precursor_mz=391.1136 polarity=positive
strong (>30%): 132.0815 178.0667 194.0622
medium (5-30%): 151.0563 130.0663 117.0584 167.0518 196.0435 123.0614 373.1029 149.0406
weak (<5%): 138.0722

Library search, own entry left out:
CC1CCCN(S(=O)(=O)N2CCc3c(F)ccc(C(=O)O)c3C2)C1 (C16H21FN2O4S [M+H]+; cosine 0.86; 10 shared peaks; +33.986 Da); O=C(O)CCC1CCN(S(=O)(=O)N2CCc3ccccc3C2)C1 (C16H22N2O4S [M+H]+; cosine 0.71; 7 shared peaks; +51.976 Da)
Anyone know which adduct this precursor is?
[M+H]+
Which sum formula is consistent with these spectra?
C19H19FN2O4S
Tentative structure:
O=C(O)c1cc(F)cc2c1CN(S(=O)(=O)N1CCc3ccccc3C1)CC2
Name:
6-fluoro-2-(1,2,3,4-tetrahydroisoquinoline-2-sulfonyl)-1,2,3,4-tetrahydroisoquinoline-8-carboxylic acid
Which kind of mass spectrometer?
Bruker timsTOF Pro 2
Collision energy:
40 eV
